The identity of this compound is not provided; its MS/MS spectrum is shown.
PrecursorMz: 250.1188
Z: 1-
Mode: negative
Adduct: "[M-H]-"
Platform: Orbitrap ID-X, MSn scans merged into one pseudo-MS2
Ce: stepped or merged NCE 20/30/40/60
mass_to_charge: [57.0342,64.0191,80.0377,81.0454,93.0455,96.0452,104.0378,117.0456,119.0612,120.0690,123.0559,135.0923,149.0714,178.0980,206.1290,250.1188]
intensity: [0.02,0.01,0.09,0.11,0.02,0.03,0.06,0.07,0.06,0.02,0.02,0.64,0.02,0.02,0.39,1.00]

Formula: C12H17N3O3
Smiles: CCN1C(=O)CCC(C(=O)O)C1c1nccn1C
